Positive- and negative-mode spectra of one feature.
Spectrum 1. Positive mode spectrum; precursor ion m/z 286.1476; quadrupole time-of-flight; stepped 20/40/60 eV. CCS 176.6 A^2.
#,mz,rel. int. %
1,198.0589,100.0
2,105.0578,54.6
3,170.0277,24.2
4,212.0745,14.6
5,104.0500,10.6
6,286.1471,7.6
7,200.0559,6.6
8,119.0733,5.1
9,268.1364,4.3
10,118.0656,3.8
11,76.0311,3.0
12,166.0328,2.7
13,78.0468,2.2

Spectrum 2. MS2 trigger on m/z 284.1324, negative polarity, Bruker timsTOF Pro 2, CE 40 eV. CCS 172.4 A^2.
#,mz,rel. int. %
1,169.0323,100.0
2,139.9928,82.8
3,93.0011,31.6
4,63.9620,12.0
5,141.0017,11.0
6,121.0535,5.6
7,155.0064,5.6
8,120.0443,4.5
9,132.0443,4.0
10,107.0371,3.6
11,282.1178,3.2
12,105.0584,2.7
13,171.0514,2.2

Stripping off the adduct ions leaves 285.1403 from 286.1476 as [M+H]+; 285.1397 from 284.1324 as [M-H]-.
Question: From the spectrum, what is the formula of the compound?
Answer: C14H23NO3S
Question: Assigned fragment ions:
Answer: from the [M+H]+ precursor, 212.0745 C10H14NO2S+; 198.0589 C9H12NO2S+; 170.0277 C7H8NO2S+; 105.0578 C7H7N+; 104.0500 C7H6N+
Question: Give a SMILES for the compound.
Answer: CCS(=O)(=O)c1ccc(NCC(O)C(C)(C)C)cc1
Question: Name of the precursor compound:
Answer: 1-{[4-(ethanesulfonyl)phenyl]amino}-3,3-dimethylbutan-2-ol
